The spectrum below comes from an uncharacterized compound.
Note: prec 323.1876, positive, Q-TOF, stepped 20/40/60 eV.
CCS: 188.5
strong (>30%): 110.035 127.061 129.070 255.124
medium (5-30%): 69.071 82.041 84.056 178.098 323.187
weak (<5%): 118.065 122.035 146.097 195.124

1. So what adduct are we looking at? [M+H]+
2. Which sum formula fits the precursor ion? C19H23N4O+
3. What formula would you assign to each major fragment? 255.124 C14H15N4O+; 195.124 C9H15N4O+; 178.098 C9H12N3O+; 129.070 C10H9+; 110.035 C4H4N3O+; 84.056 C3H6N3+; 82.041 C3H4N3+; 69.071 C5H9+
4. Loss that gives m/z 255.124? C5H8
5. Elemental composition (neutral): C19H22N4O
6. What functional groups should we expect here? urea, benzene ring, pyrrolidine, pyrazole
7. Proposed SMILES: CC(C1CC1)n1cc(NC(=O)N2C3CCC2c2ccccc23)cn1
8. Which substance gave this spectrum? N-[1-(1-cyclopropylethyl)-1H-pyrazol-4-yl]-11-azatricyclo[6.2.1.0,2,7]undeca-2,4,6-triene-11-carboxamide
